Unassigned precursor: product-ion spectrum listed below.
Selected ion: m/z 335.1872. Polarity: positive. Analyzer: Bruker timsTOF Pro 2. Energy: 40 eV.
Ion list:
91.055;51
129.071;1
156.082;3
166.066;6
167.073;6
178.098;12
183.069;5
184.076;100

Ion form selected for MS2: [M+H]+
Provide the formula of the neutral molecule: C20H22N4O
What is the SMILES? O=C(c1cccn1Cc1ccccc1)N1CCCC(n2cccn2)C1
